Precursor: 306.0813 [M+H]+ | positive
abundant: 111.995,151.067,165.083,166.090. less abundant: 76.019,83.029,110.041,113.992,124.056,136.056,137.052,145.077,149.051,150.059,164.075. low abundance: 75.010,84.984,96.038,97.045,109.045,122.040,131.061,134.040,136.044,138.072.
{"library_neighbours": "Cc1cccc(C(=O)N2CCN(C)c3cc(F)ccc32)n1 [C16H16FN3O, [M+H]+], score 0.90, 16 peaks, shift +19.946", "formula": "C15H13ClFN3O", "rdbe": "10", "smiles": "CN1CCN(C(=O)c2ccc(Cl)cn2)c2ccc(F)cc21", "name": "1-(5-chloropyridine-2-carbonyl)-6-fluoro-4-methyl-1,2,3,4-tetrahydroquinoxaline", "instrument": "Bruker timsTOF Pro 2", "collision_energy": "60 eV", "ccs": "166.8"}
